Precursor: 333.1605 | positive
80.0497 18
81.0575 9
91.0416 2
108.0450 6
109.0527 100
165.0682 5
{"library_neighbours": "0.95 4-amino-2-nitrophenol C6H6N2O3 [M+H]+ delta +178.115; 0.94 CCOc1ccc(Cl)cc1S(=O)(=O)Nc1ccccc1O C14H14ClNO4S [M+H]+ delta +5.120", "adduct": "[M+H]+", "neutral_mass": "332.1525", "formula": "C21H20N2O2", "precursor_ion": "C21H21N2O2+", "rdbe": "13", "smiles": "Cn1cc(C(=O)NCC(c2ccccc2)c2ccccc2)ccc1=O", "instrument": "Bruker timsTOF Pro 2", "collision_energy": "60 eV", "ccs": "189.2"}
